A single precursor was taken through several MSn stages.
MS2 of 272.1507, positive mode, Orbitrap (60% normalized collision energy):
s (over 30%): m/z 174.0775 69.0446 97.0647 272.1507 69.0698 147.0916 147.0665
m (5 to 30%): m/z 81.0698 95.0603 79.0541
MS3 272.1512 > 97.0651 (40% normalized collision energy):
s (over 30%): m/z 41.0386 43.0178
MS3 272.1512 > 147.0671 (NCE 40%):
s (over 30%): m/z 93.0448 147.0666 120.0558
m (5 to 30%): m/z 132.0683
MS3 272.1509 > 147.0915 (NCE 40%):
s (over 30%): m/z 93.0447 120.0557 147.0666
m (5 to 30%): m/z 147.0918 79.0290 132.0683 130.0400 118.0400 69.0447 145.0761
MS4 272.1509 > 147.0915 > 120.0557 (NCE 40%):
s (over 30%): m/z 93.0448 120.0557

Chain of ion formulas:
C14H18N5O+ -(C8H9N5)-> C6H9O+
C14H18N5O+ -(C7H11NO)-> C7H7N4+
Adduct: [M+H]+
Formula: C14H17N5O
Smiles: c1cn(-c2cc(N3CCC4(CCOC4)C3)ncn2)cn1
